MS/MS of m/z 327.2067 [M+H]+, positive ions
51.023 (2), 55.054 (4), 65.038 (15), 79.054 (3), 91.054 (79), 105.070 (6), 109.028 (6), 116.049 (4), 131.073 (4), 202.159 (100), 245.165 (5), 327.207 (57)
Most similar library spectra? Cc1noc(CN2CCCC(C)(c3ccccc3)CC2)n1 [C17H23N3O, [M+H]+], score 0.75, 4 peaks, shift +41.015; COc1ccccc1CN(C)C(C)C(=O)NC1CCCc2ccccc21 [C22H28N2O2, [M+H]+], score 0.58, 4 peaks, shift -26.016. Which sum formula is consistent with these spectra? C20H26N2O2. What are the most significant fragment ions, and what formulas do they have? 202.159 C14H20N+; 91.054 C7H7+; 65.038 C5H5+. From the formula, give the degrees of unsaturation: 9. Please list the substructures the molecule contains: amide; benzene ring; furan. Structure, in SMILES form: CCCCCCc1ccc(C(C)=NNC(=O)c2ccoc2C)cc1. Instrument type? Orbitrap ID-X, MSn scans merged into one pseudo-MS2. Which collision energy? stepped or merged NCE 20/30/40/60.
